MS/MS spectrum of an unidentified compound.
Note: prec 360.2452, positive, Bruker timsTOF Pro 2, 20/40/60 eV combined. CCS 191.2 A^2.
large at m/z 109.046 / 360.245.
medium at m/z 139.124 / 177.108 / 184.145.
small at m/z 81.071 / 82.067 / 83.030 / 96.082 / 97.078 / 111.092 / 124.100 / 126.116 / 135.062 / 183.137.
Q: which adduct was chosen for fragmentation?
[M+H]+
Anyone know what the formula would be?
C21H30FN3O
What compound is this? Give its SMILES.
N(C(=O)CN1CCN(C2CC2)CC1)C(c1ccc(F)cc1)C1CCCC1
Best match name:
N-[cyclopentyl(4-fluorophenyl)methyl]-2-(4-cyclopropylpiperazin-1-yl)acetamide
